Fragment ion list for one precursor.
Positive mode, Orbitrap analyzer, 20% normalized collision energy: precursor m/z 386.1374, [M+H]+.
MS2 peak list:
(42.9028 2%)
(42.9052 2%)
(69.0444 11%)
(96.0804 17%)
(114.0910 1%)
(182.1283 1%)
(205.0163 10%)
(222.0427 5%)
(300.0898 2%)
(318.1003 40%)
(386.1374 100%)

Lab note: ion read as [M+H]+, so M = 386.1374 - 1.0073 = 385.1301 Da.
55 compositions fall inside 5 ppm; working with C19H20ClN5O2 (-1.1 ppm; RDBE 12).
Key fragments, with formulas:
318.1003 C16H17ClN3O2+, loss of C3H4N2
222.0427 C10H9ClN3O+, loss of C9H12N2O
205.0163 C10H6ClN2O+, loss of C9H15N3O
96.0804 C6H10N+, loss of C13H11ClN4O2
69.0444 C3H5N2+, loss of C16H16ClN3O2
Matched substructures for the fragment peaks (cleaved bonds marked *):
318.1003 *CC1CC(O)C(NC(=O)c2cn[nH]c2-c2ccc(Cl)cc2)C1
222.0427 *NC(=O)c1cn[nH]c1-c1ccc(Cl)cc1
205.0163 *C(=O)c1cn[nH]c1-c1ccc(Cl)cc1
69.0444 *n1ccnc1
Record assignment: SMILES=C1(O)CC(Cn2ccnc2)CC1NC(=O)c1cn[nH]c1-c1ccc(Cl)cc1; formula=C19H20ClN5O2
